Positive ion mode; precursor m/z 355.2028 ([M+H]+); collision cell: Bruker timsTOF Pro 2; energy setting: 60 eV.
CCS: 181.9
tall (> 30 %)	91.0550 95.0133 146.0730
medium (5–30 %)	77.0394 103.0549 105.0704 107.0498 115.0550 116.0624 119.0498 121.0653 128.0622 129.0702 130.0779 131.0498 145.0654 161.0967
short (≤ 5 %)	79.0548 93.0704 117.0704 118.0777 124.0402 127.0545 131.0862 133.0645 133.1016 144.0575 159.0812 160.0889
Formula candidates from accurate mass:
C14H32ClN4O2P (+1.1 ppm), C12H31N6O2PS (-3.3 ppm), C21H26N2O3 (+3.3 ppm), C17H30F3O2P (+5.6 ppm), C18H27F5O (-7.6 ppm); 42 CHNOPSFCl formulas within 10 ppm
MolecularFormula:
C21H26N2O3
Connectivity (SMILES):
COc1cccc2c1CCC(NC1CCN(C(=O)c3ccoc3)CC1)C2
